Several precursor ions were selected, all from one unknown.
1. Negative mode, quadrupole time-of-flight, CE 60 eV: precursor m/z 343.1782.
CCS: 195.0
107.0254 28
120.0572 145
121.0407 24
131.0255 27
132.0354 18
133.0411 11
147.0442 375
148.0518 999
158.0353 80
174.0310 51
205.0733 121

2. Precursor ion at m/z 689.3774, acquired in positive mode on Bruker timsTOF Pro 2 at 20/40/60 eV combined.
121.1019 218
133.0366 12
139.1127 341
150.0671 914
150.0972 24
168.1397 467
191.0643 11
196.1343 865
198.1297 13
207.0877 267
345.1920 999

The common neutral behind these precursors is 344.1855 from 343.1782 as [M-H]-, 344.1851 from 689.3774 as [2M+H]+.
Molecular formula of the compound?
C18H24N4O3
Major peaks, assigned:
from the [M-H]- precursor, 205.0733 C9H9N4O2-, 174.0310 C8H4N3O2-, 158.0353 C8H4N3O-, 148.0518 C7H6N3O-, 120.0572 C6H6N3-
Please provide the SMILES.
O=C(CCC1CCCCC1)NCC(=O)Nc1ccc2[nH]c(=O)[nH]c2c1
